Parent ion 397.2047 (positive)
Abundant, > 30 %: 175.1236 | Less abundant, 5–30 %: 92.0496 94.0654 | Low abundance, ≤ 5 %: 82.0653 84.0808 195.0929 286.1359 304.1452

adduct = [M+H]+
formula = C22H25FN4O2
precursor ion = C22H26FN4O2+
fragments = 304.1452 C16H19FN3O2+; 94.0654 C6H8N+; 92.0496 C6H6N+; 82.0653 C5H8N+
smiles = O=C(Nc1ccc(F)c(N2CCCC2=O)c1)C1CCCCN1Cc1cccnc1
instrument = Bruker timsTOF Pro 2
collision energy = 40 eV
ccs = 187.1
